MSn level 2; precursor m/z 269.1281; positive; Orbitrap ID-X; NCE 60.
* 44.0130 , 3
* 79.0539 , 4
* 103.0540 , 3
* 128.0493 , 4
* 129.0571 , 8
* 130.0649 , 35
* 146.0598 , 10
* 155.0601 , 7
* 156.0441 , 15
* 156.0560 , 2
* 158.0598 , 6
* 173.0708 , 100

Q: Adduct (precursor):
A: [M+H]+
Q: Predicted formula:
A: C16H16N2O2
Q: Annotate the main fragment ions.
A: 173.0708 C10H9N2O+, 156.0441 C10H6NO+, 130.0649 C9H8N+
Q: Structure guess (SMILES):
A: O=C(NC1C=CC(CO)C1)c1cccc2cnccc12
